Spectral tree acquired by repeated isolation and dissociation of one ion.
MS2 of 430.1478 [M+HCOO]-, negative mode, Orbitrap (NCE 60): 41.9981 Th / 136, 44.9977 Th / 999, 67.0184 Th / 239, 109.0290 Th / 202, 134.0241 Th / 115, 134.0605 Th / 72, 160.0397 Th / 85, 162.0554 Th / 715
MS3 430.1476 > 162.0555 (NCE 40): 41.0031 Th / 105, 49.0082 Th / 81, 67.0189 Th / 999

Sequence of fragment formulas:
C18H20N7O6- -(C9H12N6O4)-> C9H8NO2-
FORMULA	C17H19N7O4
SMILES	Cc1oc(-c2ccco2)nc1CC(=O)N1CCN(C(=O)Cn2cnnn2)CC1
